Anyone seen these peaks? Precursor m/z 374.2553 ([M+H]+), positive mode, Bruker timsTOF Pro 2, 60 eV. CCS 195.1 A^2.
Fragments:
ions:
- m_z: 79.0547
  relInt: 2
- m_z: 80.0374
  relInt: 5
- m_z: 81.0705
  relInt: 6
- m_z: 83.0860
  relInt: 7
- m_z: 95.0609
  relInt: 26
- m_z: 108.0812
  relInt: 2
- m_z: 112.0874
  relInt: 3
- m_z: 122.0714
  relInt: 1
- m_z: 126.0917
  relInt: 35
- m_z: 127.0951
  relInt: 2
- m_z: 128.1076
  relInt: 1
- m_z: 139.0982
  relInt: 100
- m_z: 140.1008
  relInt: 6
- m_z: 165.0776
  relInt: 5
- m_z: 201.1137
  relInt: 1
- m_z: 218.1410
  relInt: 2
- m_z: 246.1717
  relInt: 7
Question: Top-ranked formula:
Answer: C20H31N5O2
Question: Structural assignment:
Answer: CN(C)c1cc(NC(=O)C2CCC(NC(=O)CC3CCCC3)CC2)ncn1
